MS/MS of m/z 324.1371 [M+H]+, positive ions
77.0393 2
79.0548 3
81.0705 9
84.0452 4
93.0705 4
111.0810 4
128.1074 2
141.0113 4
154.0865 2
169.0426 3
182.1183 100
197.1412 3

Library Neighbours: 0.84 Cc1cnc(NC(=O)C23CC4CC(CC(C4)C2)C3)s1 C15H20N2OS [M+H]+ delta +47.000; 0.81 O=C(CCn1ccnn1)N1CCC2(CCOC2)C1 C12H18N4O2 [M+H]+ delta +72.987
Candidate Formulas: C16H14FN7 (+1.1 ppm), C10H21F4N3O2S (+2.4 ppm), C17H22ClNO3 (+3.1 ppm), C12H22FN3O4S (-5.2 ppm), C9H19FN7O3P (+8.4 ppm); 42 CHNOPSFCl formulas within 10 ppm
Formula: C17H22ClNO3
Fragments: 182.1183 C10H16NO2+, 84.0452 C4H6NO+, 81.0705 C6H9+
Groups: amide; benzene ring; aryl chloride
Name: 2-(2-chlorophenoxy)-1-{7-oxa-2-azaspiro[3.5]nonan-2-yl}butan-1-one
Smiles: CCC(Oc1ccccc1Cl)C(=O)N1CC2(CCOCC2)C1
Instrument: Bruker timsTOF Pro 2
Collision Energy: 40 eV
Ccs: 175.2
